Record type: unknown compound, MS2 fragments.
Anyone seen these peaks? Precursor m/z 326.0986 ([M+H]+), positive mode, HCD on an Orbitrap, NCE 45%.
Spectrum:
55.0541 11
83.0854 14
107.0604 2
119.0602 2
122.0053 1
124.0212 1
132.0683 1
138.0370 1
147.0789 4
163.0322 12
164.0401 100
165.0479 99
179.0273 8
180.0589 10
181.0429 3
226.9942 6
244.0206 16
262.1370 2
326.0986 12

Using [M+H]+, the arithmetic 326.0986 - 1.0073 gives 325.0913 Da for M.
Candidates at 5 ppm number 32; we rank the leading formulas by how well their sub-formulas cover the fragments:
C14H19N3O2S2 -1.7 ppm, 100%
C12H13F2N7S -2.5 ppm, 95%
C11H15ClF3N5O -1.2 ppm, 91%
Highest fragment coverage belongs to C14H19N3O2S2, which deviates by -1.7 ppm and has RDBE 7.
Which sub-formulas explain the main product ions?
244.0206 C8H10N3O2S2+, loss of C6H10
226.9942 C8H7N2O2S2+, loss of C6H13N
165.0479 C8H9N2S+, loss of C6H11NO2S
164.0401 C8H8N2S+, loss of C6H12NO2S
163.0322 C8H7N2S+, loss of C6H13NO2S
83.0854 C6H11+, loss of C8H9N3O2S2
55.0541 C4H7+, loss of C10H13N3O2S2
Interpreted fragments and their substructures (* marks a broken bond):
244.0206 *NS(=O)(=O)c1cc(-c2ccnn2C)cs1
226.9942 *S(=O)(=O)c1cc(-c2ccnn2C)cs1
165.0479 *c1cc(-c2ccnn2C)cs1
164.0401 *c1cc(-c2ccnn2C)cs1
Verdict: N-CYCLOHEXYL-4-(1-METHYL-1H-PYRAZOL-5-YL)THIOPHENE-2-SULFONAMIDE, formula C14H19N3O2S2, SMILES Cn1nccc1-c1csc(S(=O)(=O)NC2CCCCC2)c1.
